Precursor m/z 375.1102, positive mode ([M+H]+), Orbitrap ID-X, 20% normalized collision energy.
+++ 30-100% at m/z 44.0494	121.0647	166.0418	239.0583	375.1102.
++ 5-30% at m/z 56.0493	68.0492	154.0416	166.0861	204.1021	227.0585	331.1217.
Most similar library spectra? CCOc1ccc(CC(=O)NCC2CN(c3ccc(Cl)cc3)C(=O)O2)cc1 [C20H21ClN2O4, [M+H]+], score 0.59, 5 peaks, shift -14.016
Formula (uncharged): C19H19ClN2O4
Canonical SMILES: Cc1ccccc1OCC(=O)NCC1CN(c2cccc(Cl)c2)C(=O)O1
